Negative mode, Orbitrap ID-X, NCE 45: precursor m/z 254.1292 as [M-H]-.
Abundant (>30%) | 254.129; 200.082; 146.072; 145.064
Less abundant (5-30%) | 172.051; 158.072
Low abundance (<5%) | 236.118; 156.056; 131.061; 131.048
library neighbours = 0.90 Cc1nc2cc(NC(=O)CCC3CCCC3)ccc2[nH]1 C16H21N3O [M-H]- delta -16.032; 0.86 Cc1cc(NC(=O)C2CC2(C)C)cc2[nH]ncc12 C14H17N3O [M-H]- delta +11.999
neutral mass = 255.1372
formula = C15H17N3O
smiles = Cc1nc2ccc(NC(=O)C3CC4CC4C3)cc2[nH]1
